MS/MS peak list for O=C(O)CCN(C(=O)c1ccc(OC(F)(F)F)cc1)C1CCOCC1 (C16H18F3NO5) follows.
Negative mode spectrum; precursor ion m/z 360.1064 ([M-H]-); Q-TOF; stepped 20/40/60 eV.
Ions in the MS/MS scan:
# MZ | abundance | label
84.9913 | 0.458 | CF3O-
161.0223 | 0.186 | C7H4F3O-
288.0855 | 1.000 | C13H13F3NO3-
360.1067 | 0.165 | C16H17F3NO5-
CCS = 183.8
